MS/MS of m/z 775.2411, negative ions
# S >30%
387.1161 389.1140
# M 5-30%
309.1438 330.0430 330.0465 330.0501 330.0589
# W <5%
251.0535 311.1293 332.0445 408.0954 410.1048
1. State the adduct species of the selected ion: [2M-H]-
2. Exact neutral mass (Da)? 388.1224
3. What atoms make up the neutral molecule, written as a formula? C17H25ClN2O4S
4. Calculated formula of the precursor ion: C34H49Cl2N4O8S2-
5. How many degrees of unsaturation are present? 6
6. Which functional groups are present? amide, sulfonamide, benzene ring, piperidine, aryl chloride
7. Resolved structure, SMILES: CC(C)COc1ccc(NC(=O)C2CCN(S(C)(=O)=O)CC2)cc1Cl
8. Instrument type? Bruker timsTOF Pro 2
9. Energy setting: 20/40/60 eV combined
10. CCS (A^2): 283.4
